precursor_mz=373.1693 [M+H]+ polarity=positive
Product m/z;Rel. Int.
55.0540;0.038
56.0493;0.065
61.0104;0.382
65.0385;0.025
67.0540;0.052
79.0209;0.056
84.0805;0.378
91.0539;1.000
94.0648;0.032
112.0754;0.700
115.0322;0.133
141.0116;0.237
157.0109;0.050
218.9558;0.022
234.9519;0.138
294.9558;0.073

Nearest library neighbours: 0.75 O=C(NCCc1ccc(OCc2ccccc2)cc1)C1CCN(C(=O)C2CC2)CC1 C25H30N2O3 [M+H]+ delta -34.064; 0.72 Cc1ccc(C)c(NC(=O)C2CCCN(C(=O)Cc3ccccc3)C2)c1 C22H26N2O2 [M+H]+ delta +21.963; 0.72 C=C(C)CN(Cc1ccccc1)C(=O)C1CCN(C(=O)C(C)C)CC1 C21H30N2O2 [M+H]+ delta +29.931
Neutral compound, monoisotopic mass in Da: 372.1620
Identify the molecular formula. C19H24N4O2S
MS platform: Orbitrap ID-X
Energy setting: NCE 60
